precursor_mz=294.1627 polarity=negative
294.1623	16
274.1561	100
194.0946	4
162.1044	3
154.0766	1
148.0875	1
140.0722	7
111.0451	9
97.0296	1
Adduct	[M-H]-
Neutral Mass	295.1696
Formula	C15H22FN3O2
Neutral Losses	FH (hydrogen fluoride) to 274.1561
Smiles	Cn1cc2c(n1)CCCC2NC(=O)C1(CF)CCOCC1
Instrument	Bruker timsTOF Pro 2
Collision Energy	20 eV
